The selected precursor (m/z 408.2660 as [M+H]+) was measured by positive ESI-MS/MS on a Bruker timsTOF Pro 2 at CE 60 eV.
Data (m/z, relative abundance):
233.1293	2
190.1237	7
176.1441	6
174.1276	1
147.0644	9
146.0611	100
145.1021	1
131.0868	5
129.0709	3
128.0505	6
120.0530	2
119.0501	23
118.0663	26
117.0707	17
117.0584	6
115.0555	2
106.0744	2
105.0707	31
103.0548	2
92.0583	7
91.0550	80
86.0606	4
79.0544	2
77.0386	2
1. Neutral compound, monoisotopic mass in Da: 407.2573
2. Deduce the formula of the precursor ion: C25H34N3O2+
3. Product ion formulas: 190.1237 C12H16NO+, 146.0611 C9H8NO+, 119.0501 C8H7O+, 118.0663 C8H8N+, 117.0707 C9H9+, 117.0584 C8H7N+, 105.0707 C8H9+, 91.0550 C7H7+
4. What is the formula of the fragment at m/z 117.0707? C9H9+
5. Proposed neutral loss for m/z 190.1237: C13H18N2O
6. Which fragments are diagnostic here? 91.0550 = benzyl/tropylium
7. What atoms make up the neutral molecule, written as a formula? C25H33N3O2
8. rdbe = 11
9. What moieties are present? tertiary amine; urea; benzene ring; piperidine; morpholine
10. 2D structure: O=C(NCc1ccccc1CN1CCOCC1)N1CCC(Cc2ccccc2)CC1
